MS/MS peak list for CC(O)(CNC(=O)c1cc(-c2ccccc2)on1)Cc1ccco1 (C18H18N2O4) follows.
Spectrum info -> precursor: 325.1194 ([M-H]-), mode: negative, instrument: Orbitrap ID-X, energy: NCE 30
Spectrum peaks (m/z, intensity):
144.0446 [1000], 98.0241 [97] = C4H4NO2-, 41.9980 [81] = CNO-
